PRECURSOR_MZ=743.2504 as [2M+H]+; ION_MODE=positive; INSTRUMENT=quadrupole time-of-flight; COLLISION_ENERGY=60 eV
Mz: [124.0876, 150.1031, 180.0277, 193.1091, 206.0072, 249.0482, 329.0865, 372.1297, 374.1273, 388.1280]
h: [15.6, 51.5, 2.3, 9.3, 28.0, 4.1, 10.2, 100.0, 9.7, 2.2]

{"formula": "C18H18FN5OS", "smiles": "CC(NC(=O)c1cnc(-c2ccccc2F)s1)c1nnc2n1CCCC2"}
